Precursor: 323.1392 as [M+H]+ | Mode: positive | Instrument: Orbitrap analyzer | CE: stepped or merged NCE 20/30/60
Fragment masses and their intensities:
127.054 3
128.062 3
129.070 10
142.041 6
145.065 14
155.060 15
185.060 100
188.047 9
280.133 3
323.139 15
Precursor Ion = C19H19N2O3+
Fragments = 185.060 C12H9O2+, 145.065 C10H9O+, 142.041 C10H6O+, 129.070 C10H9+, 127.054 C10H7+
Formula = C19H18N2O3
Rdbe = 12
Groups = amide, methoxy, benzene ring
Smiles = C1CCCc2c1noc2NC(=O)c1cc2ccccc2cc1OC
